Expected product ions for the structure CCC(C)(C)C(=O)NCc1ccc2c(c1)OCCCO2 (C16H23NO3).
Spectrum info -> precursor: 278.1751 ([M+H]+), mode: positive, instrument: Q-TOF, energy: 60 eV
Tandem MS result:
67.054 2;
77.039 93;
79.054 27;
91.055 7;
105.034 34;
107.049 8;
115.055 10;
117.070 3;
123.045 45;
135.044 100;
163.076 5
Ion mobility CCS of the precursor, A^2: 169.3
